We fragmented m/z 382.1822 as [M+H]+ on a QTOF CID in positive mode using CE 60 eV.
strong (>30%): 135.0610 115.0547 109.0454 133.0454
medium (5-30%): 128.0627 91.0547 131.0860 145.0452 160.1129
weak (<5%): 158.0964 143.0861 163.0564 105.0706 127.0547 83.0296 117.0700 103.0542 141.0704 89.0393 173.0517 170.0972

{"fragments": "135.0610 C9H8F+, 133.0454 C9H6F+, 115.0547 C9H7+, 109.0454 C7H6F+, 91.0547 C7H7+", "formula": "C23H24FNO3", "smiles": "COC(=O)C1(c2ccccc2)CCN(C(=O)CC=Cc2ccc(F)cc2)CC1"}
